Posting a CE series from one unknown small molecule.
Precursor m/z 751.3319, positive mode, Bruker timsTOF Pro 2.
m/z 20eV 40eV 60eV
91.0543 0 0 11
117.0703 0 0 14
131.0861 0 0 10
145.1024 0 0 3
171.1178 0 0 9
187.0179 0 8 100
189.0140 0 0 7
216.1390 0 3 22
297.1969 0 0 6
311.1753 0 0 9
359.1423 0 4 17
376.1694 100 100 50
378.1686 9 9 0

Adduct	[2M+H]+
Fragments	359.1423 C19H23N2O3S+; 216.1390 C14H18NO+; 131.0861 C10H11+; 117.0703 C9H9+; 91.0543 C7H7+
Formula	C19H25N3O3S
Smiles	Cn1cc(S(N)(=O)=O)cc1C(=O)N1CCC(CCc2ccccc2)CC1
Name	1-methyl-5-[4-(2-phenylethyl)piperidine-1-carbonyl]-1H-pyrrole-3-sulfonamide
